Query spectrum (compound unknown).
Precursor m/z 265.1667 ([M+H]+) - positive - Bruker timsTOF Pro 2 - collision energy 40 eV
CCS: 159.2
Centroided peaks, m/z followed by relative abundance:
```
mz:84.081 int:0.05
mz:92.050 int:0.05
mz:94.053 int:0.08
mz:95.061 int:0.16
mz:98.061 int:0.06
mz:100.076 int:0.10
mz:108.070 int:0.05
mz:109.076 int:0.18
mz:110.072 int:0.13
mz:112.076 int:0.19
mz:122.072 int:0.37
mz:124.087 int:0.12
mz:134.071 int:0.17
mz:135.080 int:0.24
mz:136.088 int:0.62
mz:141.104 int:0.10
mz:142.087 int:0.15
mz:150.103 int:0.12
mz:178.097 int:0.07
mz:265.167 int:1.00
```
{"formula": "C13H20N4O2", "smiles": "O1CCN2CCN(c3cc(C)ncn3)CC2(CO)C1"}
